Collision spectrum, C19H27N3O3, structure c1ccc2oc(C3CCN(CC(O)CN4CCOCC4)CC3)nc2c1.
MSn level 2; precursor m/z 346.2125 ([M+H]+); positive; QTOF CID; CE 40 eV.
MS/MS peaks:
m/z = 144.103; 259.145; 100.076; 215.118; 96.082; 172.077; 186.092; 70.066
Relative intensity = 100; 90; 65; 54; 30; 25; 3; 2
CCS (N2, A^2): 186.0
